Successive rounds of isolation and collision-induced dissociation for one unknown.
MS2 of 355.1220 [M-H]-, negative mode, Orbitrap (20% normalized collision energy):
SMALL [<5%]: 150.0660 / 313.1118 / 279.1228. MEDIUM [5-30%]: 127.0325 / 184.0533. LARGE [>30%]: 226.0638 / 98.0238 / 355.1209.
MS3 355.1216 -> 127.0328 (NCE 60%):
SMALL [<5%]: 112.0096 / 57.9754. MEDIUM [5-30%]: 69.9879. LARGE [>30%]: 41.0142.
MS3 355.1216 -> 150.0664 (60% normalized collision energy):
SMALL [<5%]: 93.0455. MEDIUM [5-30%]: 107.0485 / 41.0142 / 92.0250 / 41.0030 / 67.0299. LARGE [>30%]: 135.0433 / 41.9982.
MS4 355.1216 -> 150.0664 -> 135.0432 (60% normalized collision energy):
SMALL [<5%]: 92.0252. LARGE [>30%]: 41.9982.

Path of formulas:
C18H19N4O2S- -(C13H12N2O2)-> C5H7N2S-
FORMULA: C18H20N4O2S
SMILES: CC(=O)NC(Cc1c[nH]c2ccccc12)C(=O)Nc1nc(C)c(C)s1
